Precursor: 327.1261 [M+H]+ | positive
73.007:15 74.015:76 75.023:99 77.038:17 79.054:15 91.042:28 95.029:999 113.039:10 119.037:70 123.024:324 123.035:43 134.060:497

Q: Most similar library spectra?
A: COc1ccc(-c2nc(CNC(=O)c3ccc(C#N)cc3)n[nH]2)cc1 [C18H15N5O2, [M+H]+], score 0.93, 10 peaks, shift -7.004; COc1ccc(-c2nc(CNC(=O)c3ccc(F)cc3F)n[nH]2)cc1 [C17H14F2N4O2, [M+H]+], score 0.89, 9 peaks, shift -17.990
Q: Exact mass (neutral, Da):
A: 326.1179
Q: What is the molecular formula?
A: C17H15FN4O2
Q: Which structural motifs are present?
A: amide, methoxy, benzene ring, aryl fluoride
Q: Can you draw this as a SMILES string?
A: COc1ccc(-c2nc(CNC(=O)c3cccc(F)c3)n[nH]2)cc1
Q: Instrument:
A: Bruker timsTOF Pro 2
Q: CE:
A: 60 eV
Q: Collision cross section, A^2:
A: 180.4
